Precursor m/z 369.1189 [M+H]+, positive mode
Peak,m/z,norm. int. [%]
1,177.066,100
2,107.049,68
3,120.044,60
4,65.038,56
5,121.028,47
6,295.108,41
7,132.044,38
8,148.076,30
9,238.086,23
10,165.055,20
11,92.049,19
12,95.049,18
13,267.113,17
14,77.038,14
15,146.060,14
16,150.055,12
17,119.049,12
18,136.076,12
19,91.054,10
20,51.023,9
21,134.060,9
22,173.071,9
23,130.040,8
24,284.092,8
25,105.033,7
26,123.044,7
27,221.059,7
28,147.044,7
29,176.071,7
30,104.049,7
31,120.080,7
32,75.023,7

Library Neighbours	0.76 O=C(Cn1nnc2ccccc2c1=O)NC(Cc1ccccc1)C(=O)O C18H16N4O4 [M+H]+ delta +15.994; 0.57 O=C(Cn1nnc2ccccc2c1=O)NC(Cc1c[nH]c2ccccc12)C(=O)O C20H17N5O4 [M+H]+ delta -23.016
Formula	C18H16N4O5
Fragments	165.055 C9H9O3+, 148.076 C9H10NO+, 132.044 C8H6NO+, 107.049 C7H7O+, 65.038 C5H5+
Diagnostic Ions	136.076 = tyrosine immonium; 107.049 = hydroxybenzyl; 91.054 = benzyl/tropylium; 77.038 = phenyl
Rdbe	13
Groups	carboxylic acid; amide; phenol; benzene ring
Smiles	O=C(Cn1nnc2ccccc2c1=O)NC(Cc1ccc(O)cc1)C(=O)O
Instrument	Orbitrap ID-X, MSn scans merged into one pseudo-MS2
Collision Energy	merged NCE 15/20/40/60
